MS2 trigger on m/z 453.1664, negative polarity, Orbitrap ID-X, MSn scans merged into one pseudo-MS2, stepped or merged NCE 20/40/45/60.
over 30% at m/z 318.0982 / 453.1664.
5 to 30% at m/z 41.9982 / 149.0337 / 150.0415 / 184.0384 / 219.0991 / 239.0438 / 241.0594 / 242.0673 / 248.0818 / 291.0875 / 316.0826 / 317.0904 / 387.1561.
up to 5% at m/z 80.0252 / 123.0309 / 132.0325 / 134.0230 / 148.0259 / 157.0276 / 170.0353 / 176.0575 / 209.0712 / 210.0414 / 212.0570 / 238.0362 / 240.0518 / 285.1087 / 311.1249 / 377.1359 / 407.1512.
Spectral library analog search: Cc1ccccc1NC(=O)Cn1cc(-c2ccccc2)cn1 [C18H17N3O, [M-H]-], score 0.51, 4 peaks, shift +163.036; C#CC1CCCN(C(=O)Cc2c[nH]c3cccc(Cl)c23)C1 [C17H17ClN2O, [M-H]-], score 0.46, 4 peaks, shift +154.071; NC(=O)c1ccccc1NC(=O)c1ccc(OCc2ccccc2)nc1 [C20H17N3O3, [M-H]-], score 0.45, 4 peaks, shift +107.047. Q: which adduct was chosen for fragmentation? [M-H]-. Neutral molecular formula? C25H22N6O3. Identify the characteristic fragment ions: 41.9982 = cyanate. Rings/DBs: 18. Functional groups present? amide, benzene ring, pyrrolidine, imidazole, pyrimidine, alkyne. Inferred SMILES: CC#CC(=O)N1CCC(n2c(=O)n(-c3ccc(Oc4ccccc4)cc3)c3c(N)ncnc32)C1. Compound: Tirabrutinib.
